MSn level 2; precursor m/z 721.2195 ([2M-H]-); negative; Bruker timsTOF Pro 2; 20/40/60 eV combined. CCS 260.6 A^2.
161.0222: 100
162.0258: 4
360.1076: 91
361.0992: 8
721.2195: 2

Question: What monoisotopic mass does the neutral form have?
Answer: 361.1137
Question: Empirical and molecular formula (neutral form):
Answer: C16H18F3NO5
Question: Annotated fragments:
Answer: 161.0222 C7H4F3O-
Question: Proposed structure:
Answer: C1CC(N(CC(=O)O)C(=O)COc2ccc(C(F)(F)F)cc2)CCO1
Question: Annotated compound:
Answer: 2-[N-(oxan-4-yl)-2-[4-(trifluoromethyl)phenoxy]acetamido]acetic acid
